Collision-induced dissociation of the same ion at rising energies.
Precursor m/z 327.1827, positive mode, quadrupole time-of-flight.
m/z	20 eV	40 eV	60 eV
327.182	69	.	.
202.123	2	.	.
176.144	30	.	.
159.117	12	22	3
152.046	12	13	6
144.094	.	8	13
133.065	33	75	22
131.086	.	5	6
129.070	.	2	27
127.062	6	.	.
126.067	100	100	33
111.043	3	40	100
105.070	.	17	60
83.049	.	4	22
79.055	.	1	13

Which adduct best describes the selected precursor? [M+H]+
Can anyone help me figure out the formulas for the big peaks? 176.144 C12H18N+; 159.117 C12H15+; 152.046 C6H6N3O2+; 144.094 C11H12+; 129.070 C10H9+; 126.067 C5H8N3O+; 105.070 C8H9+; 83.049 C5H7O+
Which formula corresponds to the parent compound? C18H22N4O2
Structure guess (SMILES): c1(C)c(C)cccc1C1CCCN1C(=O)Nc1ncncc1OC
